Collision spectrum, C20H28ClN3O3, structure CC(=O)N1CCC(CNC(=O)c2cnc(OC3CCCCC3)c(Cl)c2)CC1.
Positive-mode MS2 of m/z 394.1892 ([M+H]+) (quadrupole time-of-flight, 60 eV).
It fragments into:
72.984[67] / 98.097[658] "C6H12N+" / 99.996[30] "C4H3ClN+" / 127.990[271] "C5H3ClNO+" / 140.108[47] "C8H14NO+" / 155.985[999] "C6H3ClNO2+"
